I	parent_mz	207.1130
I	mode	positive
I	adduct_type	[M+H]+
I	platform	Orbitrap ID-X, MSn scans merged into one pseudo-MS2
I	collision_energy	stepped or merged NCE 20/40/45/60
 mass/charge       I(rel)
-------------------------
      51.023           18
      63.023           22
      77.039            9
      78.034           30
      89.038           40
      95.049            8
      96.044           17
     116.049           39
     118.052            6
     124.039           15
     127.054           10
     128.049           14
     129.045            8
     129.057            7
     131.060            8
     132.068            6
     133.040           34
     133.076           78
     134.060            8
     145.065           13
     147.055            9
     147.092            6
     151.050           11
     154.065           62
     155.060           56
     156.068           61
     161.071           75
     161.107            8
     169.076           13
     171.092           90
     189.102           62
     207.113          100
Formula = C11H14N2O2
Rdbe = 6
Smiles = O=C(O)c1cccnc1N1CCCCC1
Name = 2-Piperidinonicotinic acid
